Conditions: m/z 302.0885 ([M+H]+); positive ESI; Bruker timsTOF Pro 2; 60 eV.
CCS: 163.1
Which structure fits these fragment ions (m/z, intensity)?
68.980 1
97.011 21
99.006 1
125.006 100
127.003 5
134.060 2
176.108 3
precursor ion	C13H20NO3S2+
formula	C13H19NO3S2
smiles	CCS(=O)(=O)C1CCN(C(=O)c2ccc(C)s2)CC1
